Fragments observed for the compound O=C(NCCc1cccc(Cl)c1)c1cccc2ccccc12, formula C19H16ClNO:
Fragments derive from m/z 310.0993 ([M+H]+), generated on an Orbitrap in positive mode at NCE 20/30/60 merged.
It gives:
95.0493 2
103.0544 37
127.0549 2
129.0700 5
139.0311 20
145.0652 19
155.0491 100
155.0610 24
310.0994 41
